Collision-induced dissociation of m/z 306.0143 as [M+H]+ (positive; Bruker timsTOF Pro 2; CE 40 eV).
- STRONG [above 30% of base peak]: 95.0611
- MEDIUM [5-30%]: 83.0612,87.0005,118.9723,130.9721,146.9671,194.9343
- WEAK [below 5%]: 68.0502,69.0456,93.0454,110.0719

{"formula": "C10H12ClN3O2S2", "precursor_ion": "C10H13ClN3O2S2+", "fragments": "194.9343 C5H4ClO2S2+, 130.9721 C5H4ClS+, 118.9723 C4H4ClS+, 95.0611 C5H7N2+, 83.0612 C4H7N2+", "smiles": "Cc1cc(S(=O)(=O)NCc2c[nH]nc2C)sc1Cl"}
